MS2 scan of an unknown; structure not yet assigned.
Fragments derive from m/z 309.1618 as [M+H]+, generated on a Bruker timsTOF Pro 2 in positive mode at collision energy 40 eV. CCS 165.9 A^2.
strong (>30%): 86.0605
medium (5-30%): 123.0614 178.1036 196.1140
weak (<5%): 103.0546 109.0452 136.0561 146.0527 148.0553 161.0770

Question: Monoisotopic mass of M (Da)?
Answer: 308.1536
Question: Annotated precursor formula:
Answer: C16H22FN2O3+
Question: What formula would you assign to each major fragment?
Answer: 196.1140 C11H15FNO+, 178.1036 C11H13FN+, 136.0561 C8H7FN+, 123.0614 C8H8F+, 86.0605 C4H8NO+
Question: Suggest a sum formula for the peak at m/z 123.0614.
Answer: C8H8F+
Question: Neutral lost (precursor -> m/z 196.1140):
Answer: C5H7NO2
Question: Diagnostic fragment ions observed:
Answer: 109.0452 = fluorobenzyl
Question: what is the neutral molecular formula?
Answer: C16H21FN2O3
Question: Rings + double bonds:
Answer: 7
Question: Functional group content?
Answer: amide, secondary amine, benzene ring, morpholine, aryl fluoride
Question: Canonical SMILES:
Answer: CC1CN(C(=O)C2COCCN2)CC(c2ccc(F)cc2)O1
